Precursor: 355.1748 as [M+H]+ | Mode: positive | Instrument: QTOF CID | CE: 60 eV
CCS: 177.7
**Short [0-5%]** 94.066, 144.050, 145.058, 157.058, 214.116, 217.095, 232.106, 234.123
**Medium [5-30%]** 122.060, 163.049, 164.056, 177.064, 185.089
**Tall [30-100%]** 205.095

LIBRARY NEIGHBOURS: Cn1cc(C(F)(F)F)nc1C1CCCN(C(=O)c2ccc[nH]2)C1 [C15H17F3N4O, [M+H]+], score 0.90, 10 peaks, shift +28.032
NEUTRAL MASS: 354.1667
FORMULA: C17H21F3N4O
SMILES: FC(F)(F)c1cn(C)c(C2CCCN(C(=O)c3[nH]c(C)cc3C)C2)n1
NAME: 1-(3,5-dimethyl-1H-pyrrole-2-carbonyl)-3-[1-methyl-4-(trifluoromethyl)-1H-imidazol-2-yl]piperidine
